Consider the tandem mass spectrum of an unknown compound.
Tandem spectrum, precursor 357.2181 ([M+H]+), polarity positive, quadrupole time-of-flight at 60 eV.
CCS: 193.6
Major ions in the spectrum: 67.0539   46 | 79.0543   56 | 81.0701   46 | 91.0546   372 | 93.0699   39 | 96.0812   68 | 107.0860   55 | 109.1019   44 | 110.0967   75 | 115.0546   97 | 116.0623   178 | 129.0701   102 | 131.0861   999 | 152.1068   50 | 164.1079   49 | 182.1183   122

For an [M+H]+ ion, the uncharged species has mass 357.2181 - 1.0073 = 356.2108 Da.
Formula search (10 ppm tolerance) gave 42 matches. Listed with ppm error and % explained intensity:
C14H28N8OS +0.4 ppm, 100%
C21H28N2O3 +2.3 ppm, 100%
C15H29N6O2P +5.2 ppm, 100%
C14H25FN8O2 +6.7 ppm, 100%
Result: C21H28N2O3 (+2.3 ppm, RDBE 9). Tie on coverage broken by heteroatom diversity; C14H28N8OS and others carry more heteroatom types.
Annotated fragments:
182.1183 C10H16NO2+, loss of C11H13NO
131.0861 C10H11+, loss of C11H18N2O3
129.0701 C10H9+, loss of C11H20N2O3
116.0623 C9H8+, loss of C12H21N2O3
91.0546 C7H7+, loss of C14H22N2O3; benzyl/tropylium
Pieces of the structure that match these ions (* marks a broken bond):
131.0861 *Cc1ccc2c(c1)CCC2
129.0701 *Cc1ccc2c(c1)CCC2
116.0623 *c1ccc2c(c1)CCC2
Match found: C21H28N2O3 / NC(=O)C1CCOC1C1CCN(C(=O)Cc2ccc3c(c2)CCC3)CC1
